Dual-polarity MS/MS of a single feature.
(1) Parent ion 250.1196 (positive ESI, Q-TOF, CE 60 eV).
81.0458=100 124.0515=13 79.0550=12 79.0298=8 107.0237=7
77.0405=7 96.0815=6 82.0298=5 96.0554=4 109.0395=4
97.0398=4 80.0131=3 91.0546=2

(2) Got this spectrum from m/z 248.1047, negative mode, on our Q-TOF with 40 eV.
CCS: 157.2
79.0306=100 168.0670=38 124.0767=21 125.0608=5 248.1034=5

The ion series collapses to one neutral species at 249.1123 from 250.1196 as [M+H]+, 249.1120 from 248.1047 as [M-H]-.
Question: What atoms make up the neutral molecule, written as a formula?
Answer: C12H15N3O3
Question: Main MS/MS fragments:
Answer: from the [M+H]+ precursor, 124.0515 C5H6N3O+; 107.0237 C5H3N2O+; 81.0458 C4H5N2+; 79.0550 C6H7+; 79.0298 C4H3N2+
Question: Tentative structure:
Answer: C1CC(C(=O)O)CCC1NC(=O)c1ccnnc1
